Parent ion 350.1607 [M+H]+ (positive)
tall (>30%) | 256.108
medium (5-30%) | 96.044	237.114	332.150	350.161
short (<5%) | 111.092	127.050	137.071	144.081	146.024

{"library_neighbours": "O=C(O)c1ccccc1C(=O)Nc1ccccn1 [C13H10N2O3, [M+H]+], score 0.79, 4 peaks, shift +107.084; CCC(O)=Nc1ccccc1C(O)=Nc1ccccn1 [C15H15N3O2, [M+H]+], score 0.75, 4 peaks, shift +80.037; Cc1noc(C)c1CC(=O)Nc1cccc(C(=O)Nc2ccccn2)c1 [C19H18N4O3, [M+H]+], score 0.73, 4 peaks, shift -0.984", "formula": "C19H19N5O2", "smiles": "c1c(C)nn(CC)c1C(=O)Nc1cccc(C(=O)Nc2ccccn2)c1", "instrument": "Orbitrap ID-X", "collision_energy": "30% (normalized)"}
